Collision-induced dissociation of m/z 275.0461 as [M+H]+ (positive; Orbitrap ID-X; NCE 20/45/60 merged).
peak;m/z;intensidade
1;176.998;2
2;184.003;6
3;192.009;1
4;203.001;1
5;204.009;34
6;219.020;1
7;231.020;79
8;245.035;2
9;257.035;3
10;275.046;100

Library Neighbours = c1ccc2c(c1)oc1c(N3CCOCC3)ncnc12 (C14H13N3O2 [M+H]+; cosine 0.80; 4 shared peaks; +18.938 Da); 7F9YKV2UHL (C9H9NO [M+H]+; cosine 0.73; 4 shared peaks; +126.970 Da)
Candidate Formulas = C10H12Cl2N4O (0.0 ppm), C11H9F3N2OS (+0.2 ppm), C7H15ClN2O5S (-0.7 ppm), C7H13Cl2FN4O2 (-4.1 ppm), C8H16ClFN2OS2 (+4.2 ppm); 25 CHNOPSFCl formulas within 5 ppm
Formula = C11H9F3N2OS
Precursor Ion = C11H10F3N2OS+
Smiles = OC1CN(c2nc3cc(C(F)(F)F)ccc3s2)C1
